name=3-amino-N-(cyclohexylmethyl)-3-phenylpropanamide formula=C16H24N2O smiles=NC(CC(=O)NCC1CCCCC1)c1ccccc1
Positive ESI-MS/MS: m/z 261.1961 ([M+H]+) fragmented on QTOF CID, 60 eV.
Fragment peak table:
dominant [> 30 %] at m/z 77.0389 79.0545 103.0550 105.0706 106.0656.
intermediate [5–30 %] at m/z 97.1022.
minor [≤ 5 %] at m/z 95.0852 104.0627.
